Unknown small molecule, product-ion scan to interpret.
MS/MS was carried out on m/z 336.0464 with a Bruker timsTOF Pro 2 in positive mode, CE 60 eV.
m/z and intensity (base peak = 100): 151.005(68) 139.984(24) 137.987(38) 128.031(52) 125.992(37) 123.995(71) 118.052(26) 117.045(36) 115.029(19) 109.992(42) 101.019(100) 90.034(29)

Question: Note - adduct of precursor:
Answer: [M+H]+
Question: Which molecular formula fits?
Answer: C14H8ClF2N5O
Question: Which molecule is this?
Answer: 2-chloro-N-(2,4-difluorophenyl)-4-(1H-1,2,3,4-tetrazol-1-yl)benzamide
Question: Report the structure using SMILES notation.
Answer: O=C(Nc1ccc(F)cc1F)c1ccc(-n2cnnn2)cc1Cl
